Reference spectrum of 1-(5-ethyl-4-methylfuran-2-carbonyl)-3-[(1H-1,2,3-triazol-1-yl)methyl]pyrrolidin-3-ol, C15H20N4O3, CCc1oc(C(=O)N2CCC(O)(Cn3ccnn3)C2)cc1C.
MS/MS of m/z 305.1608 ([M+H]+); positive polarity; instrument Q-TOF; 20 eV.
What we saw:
strong (>30%): 137.060 [C8H9O2+] 195.088 [C8H11N4O2+]
medium (5-30%): 82.066 [C5H8N+] 305.162 [C15H21N4O3+]
weak (<5%): 154.087 [C8H12NO2+] 192.103 [C11H14NO2+] 206.118 [C12H16NO2+] 222.114 [C12H16NO3+] 277.156
CCS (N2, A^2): 172.8
